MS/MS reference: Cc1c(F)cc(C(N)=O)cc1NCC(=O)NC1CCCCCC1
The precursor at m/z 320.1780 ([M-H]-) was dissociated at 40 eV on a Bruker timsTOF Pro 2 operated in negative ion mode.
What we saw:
M/Z	I(rel) %
109.0462	45.0
134.0413	72.3
136.0564	14.6
148.0444	10.6
149.0521	14.8
163.0678	100.0
164.0527	52.4
177.0472	10.8
179.0633	45.6
185.0593	11.8
189.0482	15.5
302.1672	61.2
